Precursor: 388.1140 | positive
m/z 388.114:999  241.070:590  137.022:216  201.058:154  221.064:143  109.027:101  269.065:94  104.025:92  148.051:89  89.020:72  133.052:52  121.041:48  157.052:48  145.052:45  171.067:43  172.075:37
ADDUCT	[M+H]+
FORMULA	C17H12F3N7O
FRAGMENTS	269.065 C11H8F3N4O+, 241.070 C10H8F3N4+, 109.027 C4H4F3+
SMILES	N#Cc1nccc(N2CCC(c3nc(-c4cccnc4)no3)(C(F)(F)F)C2)n1
NAME	4-{3-[3-(pyridin-3-yl)-1,2,4-oxadiazol-5-yl]-3-(trifluoromethyl)pyrrolidin-1-yl}pyrimidine-2-carbonitrile
INSTRUMENT	Bruker timsTOF Pro 2
COLLISION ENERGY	20/40/60 eV combined
CCS	178.2
